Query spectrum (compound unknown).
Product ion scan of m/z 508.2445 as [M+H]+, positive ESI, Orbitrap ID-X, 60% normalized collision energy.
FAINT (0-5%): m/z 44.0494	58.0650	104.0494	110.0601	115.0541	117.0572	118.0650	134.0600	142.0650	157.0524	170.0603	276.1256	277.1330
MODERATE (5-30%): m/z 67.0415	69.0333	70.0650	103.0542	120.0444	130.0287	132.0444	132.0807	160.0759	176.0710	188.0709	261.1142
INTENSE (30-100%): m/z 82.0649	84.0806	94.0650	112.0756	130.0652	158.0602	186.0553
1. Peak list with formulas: 186.0553 C11H8NO2+, 158.0602 C10H8NO+, 112.0756 C6H10NO+, 84.0806 C5H10N+, 82.0649 C5H8N+
2. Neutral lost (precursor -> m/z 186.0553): C18H22N6
3. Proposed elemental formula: C29H29N7O2
4. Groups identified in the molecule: amide, tertiary amine, aniline nitrogen, benzene ring, pyridine, pyrimidine
5. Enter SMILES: Cc1cc(NC(=O)c2cccc(NC(=O)C=CCN(C)C)c2)ccc1Nc1nccc(-c2cccnc2)n1
6. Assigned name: JNK-IN-8
